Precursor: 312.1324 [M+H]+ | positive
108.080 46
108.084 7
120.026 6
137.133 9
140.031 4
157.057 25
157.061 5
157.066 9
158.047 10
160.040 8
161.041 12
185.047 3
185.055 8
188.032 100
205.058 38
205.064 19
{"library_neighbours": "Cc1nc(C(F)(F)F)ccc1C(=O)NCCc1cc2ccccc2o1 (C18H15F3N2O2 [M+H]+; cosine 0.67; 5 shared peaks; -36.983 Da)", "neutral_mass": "311.1245", "candidate_formulas": "C15H16F3N3O (+1.9 ppm), C14H27Cl2NS (+3.2 ppm), C15H19F2N3S (-5.3 ppm), C8H13F4N9 (+6.8 ppm); 36 CHNOPSFCl formulas within 10 ppm", "formula": "C15H16F3N3O", "rdbe": "8", "smiles": "Cc1nc(C(F)(F)F)ccc1C(=O)NCc1ccc(C)n1C", "instrument": "Bruker timsTOF Pro 2", "collision_energy": "40 eV", "ccs": "170.2"}
